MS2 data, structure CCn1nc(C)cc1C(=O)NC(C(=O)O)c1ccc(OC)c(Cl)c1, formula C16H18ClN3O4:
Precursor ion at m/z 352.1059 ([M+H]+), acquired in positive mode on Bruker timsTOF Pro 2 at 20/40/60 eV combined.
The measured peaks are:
5–30 %: 108.0572; 111.0919; 128.0029; 137.0711; 143.0264; 149.0240; 154.0981; 164.0476; 170.0375; 171.0214; 306.1007. > 30 %: 109.0399; 199.0163; 352.1065.
